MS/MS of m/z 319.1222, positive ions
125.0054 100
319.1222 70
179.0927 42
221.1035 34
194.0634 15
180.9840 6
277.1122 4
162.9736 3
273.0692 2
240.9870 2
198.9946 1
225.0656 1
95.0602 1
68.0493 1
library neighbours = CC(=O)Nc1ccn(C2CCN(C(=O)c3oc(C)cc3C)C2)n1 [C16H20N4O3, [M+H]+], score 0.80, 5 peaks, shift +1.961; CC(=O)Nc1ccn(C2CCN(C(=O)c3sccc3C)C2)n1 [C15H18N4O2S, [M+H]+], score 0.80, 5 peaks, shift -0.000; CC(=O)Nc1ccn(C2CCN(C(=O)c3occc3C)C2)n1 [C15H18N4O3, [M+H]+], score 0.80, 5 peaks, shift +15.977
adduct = [M+H]+
candidate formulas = C15H18N4O2S (-0.4 ppm), C8H21ClFN6O2P (+4.1 ppm), C17H19ClN2O2 (+4.5 ppm); 29 CHNOPSFCl formulas within 5 ppm
formula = C15H18N4O2S
groups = amide; pyrrolidine; thiophene; pyrazole
smiles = CC(=O)Nc1cnn(C2CCN(C(=O)c3cc(C)cs3)C2)c1
instrument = Orbitrap ID-X
collision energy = 20% (normalized)
